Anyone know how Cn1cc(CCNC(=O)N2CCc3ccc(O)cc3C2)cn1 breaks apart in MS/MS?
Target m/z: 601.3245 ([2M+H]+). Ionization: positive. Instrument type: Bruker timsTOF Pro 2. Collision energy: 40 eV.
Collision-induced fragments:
150.091:733 152.084:48 176.073:476 301.168:999
